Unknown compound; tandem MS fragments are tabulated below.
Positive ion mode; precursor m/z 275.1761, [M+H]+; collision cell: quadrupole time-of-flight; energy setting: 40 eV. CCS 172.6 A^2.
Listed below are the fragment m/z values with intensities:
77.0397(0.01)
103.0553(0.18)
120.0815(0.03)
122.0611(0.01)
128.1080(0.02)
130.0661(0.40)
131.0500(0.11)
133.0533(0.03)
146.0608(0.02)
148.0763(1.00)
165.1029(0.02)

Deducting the [M+H]+ adduct from the precursor gives 275.1761 - 1.0073 = 274.1688 Da.
Got 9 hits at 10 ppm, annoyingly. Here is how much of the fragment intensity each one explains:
C9H22N8S 0.0 ppm, 4%
C13H23FN2O3 -1.6 ppm, 1%
C16H22N2O2 +2.5 ppm, 100%
C11H23ClN6 +5.7 ppm, 9%
C9H19FN8O +8.2 ppm, 7%
m/z 128.1080 cannot arise from C11H23ClN6, but from C16H22N2O2 it is readily C7H14NO+.
Going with C16H22N2O2 here - most fragments fit it, +2.5 ppm off, RDBE 7.
Product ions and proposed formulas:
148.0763 C9H10NO+, loss of C7H13NO
131.0500 C9H7O+, loss of C7H16N2O
130.0661 C9H8N+, loss of C7H15NO2
120.0815 C8H10N+, loss of C8H13NO2
Product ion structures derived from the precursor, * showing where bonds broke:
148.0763 *C1CCCc2[nH]c(=O)ccc21
In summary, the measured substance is O=C(CC1CCCC1)NC1CCCc2[nH]c(=O)ccc21, of composition C16H22N2O2.
